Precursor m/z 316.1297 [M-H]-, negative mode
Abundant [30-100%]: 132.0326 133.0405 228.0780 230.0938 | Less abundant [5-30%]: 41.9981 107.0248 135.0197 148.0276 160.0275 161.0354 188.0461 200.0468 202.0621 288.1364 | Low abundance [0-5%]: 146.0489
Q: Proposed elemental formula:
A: C16H19N3O4
Q: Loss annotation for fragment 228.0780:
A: C4H8O2
Q: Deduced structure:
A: O=C(c1ccc2[nH]c(=O)c(=O)[nH]c2c1)N1CCCC1C(C)(C)O
Q: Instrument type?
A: Orbitrap ID-X
Q: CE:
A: NCE 60
